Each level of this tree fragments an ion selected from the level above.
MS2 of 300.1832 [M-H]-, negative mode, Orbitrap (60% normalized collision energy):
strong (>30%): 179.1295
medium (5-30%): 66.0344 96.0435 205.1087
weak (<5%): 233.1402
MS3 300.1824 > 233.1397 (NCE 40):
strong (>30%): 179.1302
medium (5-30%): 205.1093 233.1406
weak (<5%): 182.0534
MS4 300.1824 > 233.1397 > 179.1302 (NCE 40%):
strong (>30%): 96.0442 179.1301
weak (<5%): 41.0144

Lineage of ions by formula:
C16H22N5O- -(C4H5N)-> C12H17N4O- -(C3H2O)-> C9H15N4-
Elemental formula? C16H23N5O. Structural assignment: n1[nH]c(CCC2CCCC2)nc1NC(=O)C(C)n1cccc1.
